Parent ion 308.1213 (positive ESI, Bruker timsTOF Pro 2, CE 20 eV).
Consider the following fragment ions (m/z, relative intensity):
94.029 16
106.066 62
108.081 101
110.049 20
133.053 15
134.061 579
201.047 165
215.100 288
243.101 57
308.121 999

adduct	[M+H]+
formula	C15H15F2N3O2
smiles	O=C(Nc1cccnc1OCC(F)F)c1cccn1C1CC1
